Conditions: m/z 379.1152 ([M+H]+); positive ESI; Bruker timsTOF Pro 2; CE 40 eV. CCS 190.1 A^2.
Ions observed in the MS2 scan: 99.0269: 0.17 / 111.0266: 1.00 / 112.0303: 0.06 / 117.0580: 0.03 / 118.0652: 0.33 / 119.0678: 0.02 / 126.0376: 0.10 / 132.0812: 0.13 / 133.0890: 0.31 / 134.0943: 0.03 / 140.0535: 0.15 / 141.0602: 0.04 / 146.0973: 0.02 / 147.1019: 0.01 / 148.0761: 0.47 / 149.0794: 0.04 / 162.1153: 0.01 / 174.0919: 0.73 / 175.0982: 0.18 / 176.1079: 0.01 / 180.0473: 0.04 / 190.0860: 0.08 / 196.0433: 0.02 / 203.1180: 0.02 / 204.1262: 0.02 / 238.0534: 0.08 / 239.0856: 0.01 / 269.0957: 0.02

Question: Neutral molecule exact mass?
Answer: 378.1072
Question: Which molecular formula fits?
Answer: C18H22N2O3S2
Question: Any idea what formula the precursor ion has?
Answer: C18H23N2O3S2+
Question: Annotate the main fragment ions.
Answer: 174.0919 C11H12NO+, 148.0761 C9H10NO+, 133.0890 C9H11N+, 118.0652 C8H8N+, 111.0266 C6H7S+
Question: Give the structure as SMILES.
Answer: S(=O)(=O)(c1ccc2c(c1)CC(C)N2C(C)=O)N(C)Cc1sccc1C
